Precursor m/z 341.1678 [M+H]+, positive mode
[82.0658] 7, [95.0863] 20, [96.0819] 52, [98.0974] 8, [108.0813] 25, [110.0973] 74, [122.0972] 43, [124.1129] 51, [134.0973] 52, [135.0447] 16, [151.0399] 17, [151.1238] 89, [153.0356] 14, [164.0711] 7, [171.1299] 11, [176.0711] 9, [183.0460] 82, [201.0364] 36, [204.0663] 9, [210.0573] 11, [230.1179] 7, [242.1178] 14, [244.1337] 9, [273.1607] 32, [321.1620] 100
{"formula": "C17H22F2N2O3", "fragments": "321.1620 C17H22FN2O3+, 183.0460 C9H8FO3+, 110.0973 C7H12N+", "rdbe": "7", "groups": "amide, methoxy, secondary amine, benzene ring, piperidine, pyrrolidine", "smiles": "COc1ccc(C(=O)N2CCC3(CCCNC3)C2)c(OC(F)F)c1", "instrument": "Bruker timsTOF Pro 2", "collision_energy": "40 eV", "ccs": "173.9"}
